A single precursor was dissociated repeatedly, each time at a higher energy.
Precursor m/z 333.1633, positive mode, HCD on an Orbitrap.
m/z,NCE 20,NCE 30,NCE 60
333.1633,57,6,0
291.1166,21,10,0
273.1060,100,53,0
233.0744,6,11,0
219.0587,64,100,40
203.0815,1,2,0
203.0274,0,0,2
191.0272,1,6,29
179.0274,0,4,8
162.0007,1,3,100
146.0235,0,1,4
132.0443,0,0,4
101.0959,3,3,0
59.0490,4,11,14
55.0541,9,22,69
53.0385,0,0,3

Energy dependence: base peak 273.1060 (C15H17N2OS+) at low CE -> 162.0007 (C8H4NOS+) at high CE.
Q: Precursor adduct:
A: [M+H]+
Q: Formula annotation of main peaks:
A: 291.1166 C15H19N2O2S+, 273.1060 C15H17N2OS+, 233.0744 C12H13N2OS+, 219.0587 C11H11N2OS+, 191.0272 C9H7N2OS+, 162.0007 C8H4NOS+, 59.0490 C3H7O+, 55.0541 C4H7+
Q: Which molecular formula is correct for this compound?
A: C18H24N2O2S
Q: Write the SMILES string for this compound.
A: C1(CSc2nc3ccccc3c(=O)n2CCCOC(C)C)CC1
